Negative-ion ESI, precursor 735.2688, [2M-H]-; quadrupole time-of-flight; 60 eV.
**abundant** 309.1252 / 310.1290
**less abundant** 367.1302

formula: C20H20N2O5
precursor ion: C40H39N4O10-
fragments: 367.1302 C20H19N2O5-, 309.1252 C18H17N2O3-
smiles: O=C(O)COc1cccc(C(=O)N2CCNC(=O)CC2c2ccccc2)c1
name: 2-[3-(5-oxo-7-phenyl-1,4-diazepane-1-carbonyl)phenoxy]acetic acid
